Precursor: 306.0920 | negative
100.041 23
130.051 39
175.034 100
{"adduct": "[M-H]-", "candidate_formulas": "C14H17N3O3S (+0.7 ppm), C9H18ClN7OS (+3.5 ppm), C12H22NO4PS (-4.7 ppm), C16H18ClNO3 (+5.7 ppm), C11H18ClF4NO2 (+10.0 ppm); 47 CHNOPSFCl formulas within 10 ppm", "formula": "C14H17N3O3S", "fragments": "175.034 C9H7N2S-; 130.051 C5H8NO3-; 100.041 C4H6NO2-", "smiles": "c1(NC(=O)NC(C)(CO)CO)ncc(-c2ccccc2)s1", "instrument": "Bruker timsTOF Pro 2", "collision_energy": "20 eV", "ccs": "175.3"}
